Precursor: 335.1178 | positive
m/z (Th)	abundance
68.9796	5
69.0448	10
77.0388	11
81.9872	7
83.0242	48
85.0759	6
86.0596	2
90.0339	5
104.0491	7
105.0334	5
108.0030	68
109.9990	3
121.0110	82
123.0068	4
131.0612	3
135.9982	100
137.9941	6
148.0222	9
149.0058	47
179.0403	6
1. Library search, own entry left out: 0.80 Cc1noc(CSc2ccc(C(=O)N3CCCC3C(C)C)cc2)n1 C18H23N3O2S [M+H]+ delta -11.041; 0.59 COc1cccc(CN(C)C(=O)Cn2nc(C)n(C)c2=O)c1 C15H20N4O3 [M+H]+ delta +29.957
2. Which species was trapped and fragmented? [M+H]+
3. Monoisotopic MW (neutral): 334.1100
4. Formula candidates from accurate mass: C15H18N4O3S (+1.7 ppm), C18H14F4N2 (+3.6 ppm), C13H17F3N4OS (+9.0 ppm); 78 CHNOPSFCl formulas within 10 ppm
5. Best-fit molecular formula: C15H18N4O3S
6. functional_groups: amide; thioether; benzene ring
7. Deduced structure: N(CCNC(C)=O)C(=O)c1ccc(SCc2nc(C)no2)cc1
8. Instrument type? Bruker timsTOF Pro 2
9. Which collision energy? 60 eV
10. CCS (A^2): 183.2
